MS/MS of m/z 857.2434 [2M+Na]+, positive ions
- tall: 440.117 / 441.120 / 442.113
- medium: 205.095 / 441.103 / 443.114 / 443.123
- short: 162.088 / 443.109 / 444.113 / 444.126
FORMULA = C21H24ClN3O2S
FRAGMENTS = 205.095 C9H14N2NaO2+
SMILES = C#CCN(CC1CCCO1)C(=O)NC(C)c1sc(-c2ccc(Cl)cc2)nc1C
INSTRUMENT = Bruker timsTOF Pro 2
COLLISION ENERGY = 60 eV
CCS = 280.6
